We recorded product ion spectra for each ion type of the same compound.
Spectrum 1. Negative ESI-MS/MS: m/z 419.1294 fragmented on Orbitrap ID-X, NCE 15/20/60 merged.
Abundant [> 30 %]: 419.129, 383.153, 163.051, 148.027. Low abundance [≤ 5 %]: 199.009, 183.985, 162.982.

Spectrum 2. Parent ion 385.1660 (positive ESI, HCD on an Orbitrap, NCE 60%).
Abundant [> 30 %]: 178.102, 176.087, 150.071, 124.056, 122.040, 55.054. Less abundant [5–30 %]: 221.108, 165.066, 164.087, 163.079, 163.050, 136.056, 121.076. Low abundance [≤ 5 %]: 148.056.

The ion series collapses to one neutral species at 384.1600 from 419.1294 as [M+Cl]-, 384.1587 from 385.1660 as [M+H]+.
Write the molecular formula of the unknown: C20H21FN4O3. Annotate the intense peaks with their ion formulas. from the [M+H]+ precursor, 178.102 C11H13FN+; 176.087 C11H11FN+; 150.071 C9H9FN+; 124.056 C7H7FN+; 55.054 C4H7+. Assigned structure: Cn1c(=O)oc2cc(NC(=O)NCC3CCN(c4ccc(F)cc4)C3)ccc21.
